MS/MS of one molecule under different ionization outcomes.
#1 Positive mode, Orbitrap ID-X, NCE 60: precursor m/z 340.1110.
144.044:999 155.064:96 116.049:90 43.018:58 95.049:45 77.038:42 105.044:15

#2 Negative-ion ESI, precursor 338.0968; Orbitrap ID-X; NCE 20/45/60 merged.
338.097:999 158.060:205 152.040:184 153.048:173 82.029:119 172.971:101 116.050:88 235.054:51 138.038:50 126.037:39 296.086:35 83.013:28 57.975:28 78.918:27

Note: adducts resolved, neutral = 339.1037 from 340.1110 as [M+H]+, 339.1041 from 338.0968 as [M-H]-.
MolecularFormula: C18H17N3O2S. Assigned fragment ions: from the [M-H]- precursor, 158.060 C10H8NO-; 153.048 C7H9N2S-; 152.040 C7H8N2S-; 116.050 C8H6N-; 82.029 C4H4NO-. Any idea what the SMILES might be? Cc1onc(-c2ccccc2)c1C(=O)Nc1nc2c(s1)CCCC2.
